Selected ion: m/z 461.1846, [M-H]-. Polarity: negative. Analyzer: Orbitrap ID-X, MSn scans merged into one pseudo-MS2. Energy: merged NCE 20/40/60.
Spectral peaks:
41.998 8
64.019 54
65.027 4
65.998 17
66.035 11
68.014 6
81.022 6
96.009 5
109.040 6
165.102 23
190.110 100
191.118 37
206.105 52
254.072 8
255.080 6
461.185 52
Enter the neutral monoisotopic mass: 462.1937
Candidate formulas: C19H32Cl2N6O3 (+1.3 ppm), C22H30N4O5S (-3.9 ppm), C21H38Cl2F2O2S (-4.1 ppm); 111 CHNOPSFCl formulas within 5 ppm
Formula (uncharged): C22H30N4O5S
List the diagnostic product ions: 41.998 = cyanate
What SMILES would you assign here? C1CCCCN(C(=O)c2cc(S(=O)(=O)N3CCCC(C(=O)NCc4ccco4)C3)c[nH]2)C1
Compound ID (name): 1-{[5-(AZEPANE-1-CARBONYL)-1H-PYRROL-3-YL]SULFONYL}-N-[(FURAN-2-YL)METHYL]PIPERIDINE-3-CARBOXAMIDE
